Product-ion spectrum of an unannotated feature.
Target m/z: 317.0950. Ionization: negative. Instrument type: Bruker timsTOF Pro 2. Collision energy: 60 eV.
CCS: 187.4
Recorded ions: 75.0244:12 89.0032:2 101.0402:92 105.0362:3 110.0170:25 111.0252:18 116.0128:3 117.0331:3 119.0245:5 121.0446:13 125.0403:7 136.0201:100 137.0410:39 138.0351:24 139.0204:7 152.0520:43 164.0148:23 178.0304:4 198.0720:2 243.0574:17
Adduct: [M-H]-. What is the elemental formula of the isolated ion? C16H14FN2O4-. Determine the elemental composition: C16H15FN2O4. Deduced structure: COc1ccc(C(C)NC(=O)c2ccnc(C(=O)O)c2)cc1F.
